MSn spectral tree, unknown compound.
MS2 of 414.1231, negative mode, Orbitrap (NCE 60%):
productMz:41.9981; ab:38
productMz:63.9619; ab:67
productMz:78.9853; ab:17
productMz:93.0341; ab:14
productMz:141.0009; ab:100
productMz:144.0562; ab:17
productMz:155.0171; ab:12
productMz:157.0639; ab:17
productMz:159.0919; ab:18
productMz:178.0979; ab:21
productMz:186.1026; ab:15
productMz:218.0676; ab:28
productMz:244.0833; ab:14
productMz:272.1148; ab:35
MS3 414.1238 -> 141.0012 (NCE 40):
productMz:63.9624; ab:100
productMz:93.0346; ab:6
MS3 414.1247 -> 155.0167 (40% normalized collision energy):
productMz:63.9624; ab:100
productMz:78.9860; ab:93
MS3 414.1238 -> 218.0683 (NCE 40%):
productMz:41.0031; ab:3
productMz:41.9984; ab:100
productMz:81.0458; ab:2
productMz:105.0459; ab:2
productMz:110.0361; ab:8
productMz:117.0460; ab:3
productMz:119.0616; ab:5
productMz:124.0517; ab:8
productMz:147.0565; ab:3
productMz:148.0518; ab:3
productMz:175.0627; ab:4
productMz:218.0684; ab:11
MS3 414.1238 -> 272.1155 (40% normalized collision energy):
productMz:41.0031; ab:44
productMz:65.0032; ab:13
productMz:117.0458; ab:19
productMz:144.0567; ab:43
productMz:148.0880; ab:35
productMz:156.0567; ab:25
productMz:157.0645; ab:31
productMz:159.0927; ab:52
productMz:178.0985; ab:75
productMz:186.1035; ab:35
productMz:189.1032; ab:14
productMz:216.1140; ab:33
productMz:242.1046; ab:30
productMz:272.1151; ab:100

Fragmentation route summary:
C19H20N5O4S- -(C13H15N5O2)-> C6H5O2S-
C19H20N5O4S- -(C12H13N5O2)-> C7H7O2S-
C19H20N5O4S- -(C10H12O2S)-> C9H8N5O2-
C19H20N5O4S- -(C6H6O2S)-> C13H14N5O2-
{"adduct": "[M-H]-", "formula": "C19H21N5O4S", "smiles": "CCC(CS(=O)(=O)c1ccccc1)NC(=O)c1cnn(-c2ccc(=O)[nH]n2)c1C", "name": "N-[1-(benzenesulfonyl)butan-2-yl]-5-methyl-1-(6-oxo-1,6-dihydropyridazin-3-yl)-1H-pyrazole-4-carboxamide"}
